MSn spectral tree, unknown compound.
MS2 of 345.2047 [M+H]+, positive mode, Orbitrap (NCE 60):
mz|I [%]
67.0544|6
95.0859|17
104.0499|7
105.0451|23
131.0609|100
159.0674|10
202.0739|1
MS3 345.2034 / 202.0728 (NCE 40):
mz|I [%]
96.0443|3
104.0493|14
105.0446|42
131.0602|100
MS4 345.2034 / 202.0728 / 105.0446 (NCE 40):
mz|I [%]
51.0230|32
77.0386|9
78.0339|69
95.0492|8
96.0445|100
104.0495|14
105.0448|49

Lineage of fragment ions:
C17H25N6O2+, minus C8H17NO gives C9H8N5O+, minus C3H3N3O gives C6H5N2+
Molecular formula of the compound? C17H24N6O2
Report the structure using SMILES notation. COCCC1(NC(=O)NCc2nc(-c3ccccn3)n[nH]2)CCCC1
